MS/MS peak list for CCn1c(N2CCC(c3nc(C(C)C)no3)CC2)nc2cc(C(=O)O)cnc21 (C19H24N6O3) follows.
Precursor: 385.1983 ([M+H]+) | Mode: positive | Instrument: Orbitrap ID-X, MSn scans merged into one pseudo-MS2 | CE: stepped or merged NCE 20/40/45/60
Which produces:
mz,intensity
64.0182,9
78.0338,9
91.0291,5
93.0448,7
118.0400,10
119.0479,5
120.0557,12
136.0506,5
145.0509,22
147.0665,28
163.0615,8
164.0455,40
171.0666,7
173.0823,5
191.0564,100
217.0721,41
219.0878,43
245.1032,11
273.1346,13
301.1295,13
